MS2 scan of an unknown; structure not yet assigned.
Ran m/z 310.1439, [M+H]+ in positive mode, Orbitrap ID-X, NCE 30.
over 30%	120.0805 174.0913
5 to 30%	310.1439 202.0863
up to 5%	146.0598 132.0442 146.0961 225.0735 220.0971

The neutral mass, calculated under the [M+H]+ assumption, is 310.1439 - 1.0073 = 309.1366 Da.
Formula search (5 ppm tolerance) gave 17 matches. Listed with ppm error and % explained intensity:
C19H19NO3 +0.4 ppm, 98%
C12H19N7OS -1.8 ppm, 99%
C14H20ClN5O +3.2 ppm, 98%
C16H20FNO4 -3.3 ppm, 99%
C13H20N5O2P +3.8 ppm, 98%
Parsimony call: C19H19NO3 (+0.4 ppm, RDBE 11) beats C12H19N7OS, which covers the fragments equally but needs more heteroatom kinds.
My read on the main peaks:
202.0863 C12H12NO2+, loss of C7H8O
174.0913 C11H12NO+, loss of C8H8O2
146.0598 C9H8NO+, loss of C10H12O2
132.0442 C8H6NO+, loss of C11H14O2
120.0805 C8H10N+, loss of C11H10O3
Structural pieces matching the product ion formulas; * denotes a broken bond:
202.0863 *C(=O)C1CC(=O)N(c2ccc(C)cc2)C1
174.0913 *C1CC(=O)N(c2ccc(C)cc2)C1
132.0442 *C(=O)N(*)c1ccc(C)cc1
120.0805 *CN(*)c1ccc(C)cc1
Correct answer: Cc1ccc(OC(=O)C2CC(=O)N(c3ccc(C)cc3)C2)cc1 with formula C19H19NO3
